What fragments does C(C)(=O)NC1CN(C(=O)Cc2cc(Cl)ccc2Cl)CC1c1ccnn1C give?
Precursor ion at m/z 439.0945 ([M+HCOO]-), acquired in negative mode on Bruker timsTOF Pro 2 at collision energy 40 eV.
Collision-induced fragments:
99.0557 2
148.0878 6
158.9772 14
184.9565 27
207.1259 100
393.0883 3
